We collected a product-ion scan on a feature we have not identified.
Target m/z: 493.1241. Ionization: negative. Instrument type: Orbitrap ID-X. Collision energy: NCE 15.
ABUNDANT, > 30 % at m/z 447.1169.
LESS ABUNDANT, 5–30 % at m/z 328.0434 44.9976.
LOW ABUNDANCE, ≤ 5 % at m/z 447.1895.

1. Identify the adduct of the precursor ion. [M+HCOO]-
2. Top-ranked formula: C25H21FN2O3S
3. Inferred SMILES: c1cccc2c(S(=O)(=O)CC(=O)N3CCc4ccccc43)cn(Cc3ccc(F)cc3)c12
